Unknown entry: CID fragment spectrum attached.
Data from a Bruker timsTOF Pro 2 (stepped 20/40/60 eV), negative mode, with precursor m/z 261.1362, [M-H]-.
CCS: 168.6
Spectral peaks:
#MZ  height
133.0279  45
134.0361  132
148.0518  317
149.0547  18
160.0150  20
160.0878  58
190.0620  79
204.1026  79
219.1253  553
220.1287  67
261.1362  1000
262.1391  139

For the [M-H]- case the neutral comes to 261.1362 + 1.0073 = 262.1435 Da.
Accurate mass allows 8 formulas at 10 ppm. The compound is C13H18N4O2 (+1.9 ppm, 7 rings plus double bonds).
The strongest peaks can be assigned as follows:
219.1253 C11H15N4O-, loss of ketene (C2H2O)
190.0620 C9H8N3O2-, loss of pyrrolidine (C4H9N)
160.0878 C9H10N3-, loss of C4H7NO2
148.0518 C7H6N3O-, loss of C6H11NO
134.0361 C6H4N3O-, loss of C7H13NO
Identified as N-[6-(N-methylacetamido)pyridin-3-yl]pyrrolidine-1-carboxamide (C13H18N4O2); SMILES: C1CCCN1C(=O)Nc1ccc(N(C)C(C)=O)nc1
